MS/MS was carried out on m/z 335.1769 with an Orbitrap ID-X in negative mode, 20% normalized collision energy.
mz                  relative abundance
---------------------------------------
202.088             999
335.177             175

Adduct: [M-H]-. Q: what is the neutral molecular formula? C21H24N2O2. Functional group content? amide, lactam, benzene ring. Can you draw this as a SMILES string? Cc1ccc(NC(=O)C2CC(=O)N(c3ccc(C)cc3C)C2)c(C)c1.
